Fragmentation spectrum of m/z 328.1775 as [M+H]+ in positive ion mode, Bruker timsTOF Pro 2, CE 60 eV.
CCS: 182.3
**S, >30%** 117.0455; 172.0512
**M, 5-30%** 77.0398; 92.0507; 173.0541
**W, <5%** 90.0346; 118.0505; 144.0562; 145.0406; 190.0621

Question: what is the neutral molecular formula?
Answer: C17H21N5O2
Question: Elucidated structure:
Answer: CNC(=O)CC1CCN(C(=O)c2ncn(-c3ccccc3)n2)CC1
